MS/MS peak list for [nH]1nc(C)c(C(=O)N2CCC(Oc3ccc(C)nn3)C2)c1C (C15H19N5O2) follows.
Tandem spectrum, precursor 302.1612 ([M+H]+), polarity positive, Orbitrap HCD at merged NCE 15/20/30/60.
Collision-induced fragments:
over 30% | 123.0550,192.1131
5 to 30% | 68.0492,70.0649,96.0441,111.0550,180.1131,302.1610
up to 5% | 97.0758,110.0599,151.0864,163.0865
